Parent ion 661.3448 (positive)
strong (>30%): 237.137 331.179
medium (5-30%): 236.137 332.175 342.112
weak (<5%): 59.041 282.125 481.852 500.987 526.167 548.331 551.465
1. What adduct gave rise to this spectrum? [2M+H]+
2. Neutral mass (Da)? 330.1692
3. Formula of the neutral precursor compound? C17H22N4O3
4. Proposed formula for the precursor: C34H45N8O6+
5. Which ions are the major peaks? 282.125 C16H16N3O2+; 236.137 C12H18N3O2+
6. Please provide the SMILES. CCc1cc(C(=O)N2CC(OC)CC2COc2cccnc2)[nH]n1
7. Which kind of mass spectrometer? Bruker timsTOF Pro 2
8. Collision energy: 20 eV
9. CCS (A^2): 250.7
